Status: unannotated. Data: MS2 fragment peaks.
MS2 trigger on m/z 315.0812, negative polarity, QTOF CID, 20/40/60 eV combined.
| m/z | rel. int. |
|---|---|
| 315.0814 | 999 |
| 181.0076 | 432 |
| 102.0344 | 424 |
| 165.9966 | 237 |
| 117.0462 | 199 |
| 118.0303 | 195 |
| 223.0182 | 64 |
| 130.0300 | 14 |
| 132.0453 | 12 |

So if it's [M-H]-, the molecule itself is 315.0812 + 1.0073 = 316.0885 Da.
Mass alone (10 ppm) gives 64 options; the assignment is C16H16N2O3S, error +1.0 ppm, RDBE 10.
Subformula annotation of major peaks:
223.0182 C9H7N2O3S-, loss of toluene (C7H8)
181.0076 C7H5N2O2S-, loss of C9H10O
165.9966 C7H4NO2S-, loss of C9H11NO
102.0344 C7H4N-, loss of C9H11NO3S
Fragments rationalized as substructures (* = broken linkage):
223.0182 *C(CO)NS(=O)(=O)c1cccc(C#N)c1
181.0076 *NS(=O)(=O)c1cccc(C#N)c1
165.9966 *S(=O)(=O)c1cccc(C#N)c1
102.0344 *c1cccc(C#N)c1
Answer: C16H16N2O3S, N#Cc1cccc(S(=O)(=O)NC(CO)Cc2ccccc2)c1
